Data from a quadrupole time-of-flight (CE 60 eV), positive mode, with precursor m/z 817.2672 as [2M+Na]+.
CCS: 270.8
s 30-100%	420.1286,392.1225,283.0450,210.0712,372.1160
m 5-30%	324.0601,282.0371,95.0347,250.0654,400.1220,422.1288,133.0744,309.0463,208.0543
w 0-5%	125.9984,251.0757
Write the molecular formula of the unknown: C17H21F2N5O2S
Structure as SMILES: CN(Cc1ccc(OC(F)F)cc1)C(=O)CSc1nnnn1C1CCCC1
Library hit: 2-[(1-cyclopentyl-1H-1,2,3,4-tetrazol-5-yl)sulfanyl]-N-{[4-(difluoromethoxy)phenyl]methyl}-N-methylacetamide
